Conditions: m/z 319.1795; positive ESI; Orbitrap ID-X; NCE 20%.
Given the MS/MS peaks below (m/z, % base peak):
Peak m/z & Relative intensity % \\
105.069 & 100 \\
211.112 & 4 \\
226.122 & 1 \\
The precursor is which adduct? [M+H]+
What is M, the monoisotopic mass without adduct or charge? 318.1732
Formulas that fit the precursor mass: C10H24F2N4O5 (+2.3 ppm), C21H22N2O (-3.1 ppm), C13H24ClFN6 (-4.0 ppm); 11 CHNOPSFCl formulas within 5 ppm
Molecular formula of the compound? C21H22N2O
Which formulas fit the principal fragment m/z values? 211.112 C15H15O+, 105.069 C8H9+
The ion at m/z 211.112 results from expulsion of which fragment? C6H8N2
How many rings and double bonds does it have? 12
Can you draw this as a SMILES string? Cc1ccc(COc2ccc(CNCc3cccnc3)cc2)cc1
